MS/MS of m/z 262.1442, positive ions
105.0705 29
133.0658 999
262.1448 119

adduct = [M+H]+
neutral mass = 261.1365
formula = C15H19NO3
fragments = 133.0658 C9H9O+
smiles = CCc1ccc(C(=O)N(CC(=O)O)CC2CC2)cc1
instrument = Bruker timsTOF Pro 2
collision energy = 20 eV
ccs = 162.0
